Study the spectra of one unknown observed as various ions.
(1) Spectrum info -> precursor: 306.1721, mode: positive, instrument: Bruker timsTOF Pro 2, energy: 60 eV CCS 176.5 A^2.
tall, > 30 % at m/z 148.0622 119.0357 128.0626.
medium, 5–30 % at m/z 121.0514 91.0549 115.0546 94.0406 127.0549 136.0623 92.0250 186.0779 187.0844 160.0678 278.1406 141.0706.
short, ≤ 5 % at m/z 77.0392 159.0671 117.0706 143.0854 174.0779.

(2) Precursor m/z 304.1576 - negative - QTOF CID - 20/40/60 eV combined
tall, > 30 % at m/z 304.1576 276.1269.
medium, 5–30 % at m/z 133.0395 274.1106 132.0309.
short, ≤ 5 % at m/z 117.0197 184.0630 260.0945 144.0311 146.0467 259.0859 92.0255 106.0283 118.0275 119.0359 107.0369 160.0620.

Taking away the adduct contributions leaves 305.1648 from 306.1721 as [M+H]+; 305.1649 from 304.1576 as [M-H]-.
1. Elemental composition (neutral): C18H19N5
2. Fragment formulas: from the [M+H]+ precursor, 148.0622 C6H6N5+; 128.0626 C10H8+; 121.0514 C5H5N4+; 119.0357 C5H3N4+; 91.0549 C7H7+
3. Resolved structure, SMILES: c1ccc(C2CN(c3ncnc4nc[nH]c34)CC23CCC3)cc1
